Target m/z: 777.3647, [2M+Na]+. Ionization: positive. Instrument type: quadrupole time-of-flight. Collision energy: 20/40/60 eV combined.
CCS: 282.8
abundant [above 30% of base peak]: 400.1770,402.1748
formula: C20H28ClN3O2
precursor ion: C40H56Cl2N6NaO4+
rdbe: 8
